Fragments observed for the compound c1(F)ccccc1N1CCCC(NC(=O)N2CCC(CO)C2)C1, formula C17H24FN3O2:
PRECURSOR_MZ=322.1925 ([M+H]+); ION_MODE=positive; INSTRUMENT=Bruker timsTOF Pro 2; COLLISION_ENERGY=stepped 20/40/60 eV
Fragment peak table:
**>30%** 102.092,178.103,221.109,322.193
**5-30%** 122.041,124.057,128.071,136.057,150.072
**<5%** 67.055,84.081,95.030,109.046,148.057,176.088
Collision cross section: 176.3
